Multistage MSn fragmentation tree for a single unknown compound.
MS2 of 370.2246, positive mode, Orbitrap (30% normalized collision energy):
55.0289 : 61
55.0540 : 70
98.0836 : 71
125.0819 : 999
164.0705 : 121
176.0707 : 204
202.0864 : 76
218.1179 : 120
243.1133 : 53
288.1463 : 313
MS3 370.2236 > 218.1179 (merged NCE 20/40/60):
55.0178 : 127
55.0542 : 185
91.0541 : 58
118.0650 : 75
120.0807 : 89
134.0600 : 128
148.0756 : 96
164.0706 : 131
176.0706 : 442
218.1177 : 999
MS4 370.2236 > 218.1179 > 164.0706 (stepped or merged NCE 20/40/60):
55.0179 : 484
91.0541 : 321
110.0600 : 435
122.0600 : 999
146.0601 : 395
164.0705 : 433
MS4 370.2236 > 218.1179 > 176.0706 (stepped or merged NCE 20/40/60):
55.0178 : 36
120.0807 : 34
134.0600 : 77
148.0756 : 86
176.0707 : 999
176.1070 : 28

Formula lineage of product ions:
C20H28N5O2+ -(C7H12N4)-> C13H16NO2+ -(C4H6)-> C9H10NO2+
C20H28N5O2+ -(C7H12N4)-> C13H16NO2+ -(C3H6)-> C10H10NO2+
- Selected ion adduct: [M+H]+
- Give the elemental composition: C20H27N5O2
- Molecule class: Organoheterocyclic compounds > Quinolines and derivatives > Quinolones and derivatives
- Output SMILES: O=C1CCc2cc(OCCCCc3nnnn3C3CCCCC3)ccc2N1
- Which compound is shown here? cilostazol
